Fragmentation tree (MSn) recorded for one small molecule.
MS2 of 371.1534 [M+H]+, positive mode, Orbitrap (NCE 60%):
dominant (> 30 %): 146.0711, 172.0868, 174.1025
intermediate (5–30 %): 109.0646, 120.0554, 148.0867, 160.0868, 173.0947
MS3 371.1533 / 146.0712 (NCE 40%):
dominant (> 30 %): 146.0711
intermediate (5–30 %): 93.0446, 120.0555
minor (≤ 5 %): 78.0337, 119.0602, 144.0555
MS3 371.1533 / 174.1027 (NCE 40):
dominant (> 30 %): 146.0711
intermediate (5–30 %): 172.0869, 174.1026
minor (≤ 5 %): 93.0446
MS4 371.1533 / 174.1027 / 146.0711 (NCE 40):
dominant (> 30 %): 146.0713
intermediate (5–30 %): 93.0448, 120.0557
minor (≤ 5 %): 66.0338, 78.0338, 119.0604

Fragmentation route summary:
C19H23N4O2S+, minus C11H15NO2S gives C8H8N3+
C19H23N4O2S+, minus C9H11NO2S gives C10H12N3+, minus C2H4 gives C8H8N3+
formula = C19H22N4O2S
smiles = CCn1c(C2CCN(S(=O)(=O)c3cccc(C)c3)C2)nc2cccnc21
name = 3-{3-ETHYL-3H-IMIDAZO[4,5-B]PYRIDIN-2-YL}-1-(3-METHYLBENZENESULFONYL)PYRROLIDINE
